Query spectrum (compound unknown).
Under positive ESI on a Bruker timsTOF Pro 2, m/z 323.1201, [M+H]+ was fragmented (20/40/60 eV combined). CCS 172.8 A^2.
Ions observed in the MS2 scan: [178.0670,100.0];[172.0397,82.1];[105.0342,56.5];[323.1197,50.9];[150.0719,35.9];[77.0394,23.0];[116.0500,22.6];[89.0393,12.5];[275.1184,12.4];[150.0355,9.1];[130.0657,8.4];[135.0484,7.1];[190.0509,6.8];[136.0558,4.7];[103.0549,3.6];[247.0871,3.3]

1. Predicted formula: C19H15FN2O2
2. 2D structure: c1ccccc1-c1cc(C(=O)N2CCCc3cccc(F)c32)no1
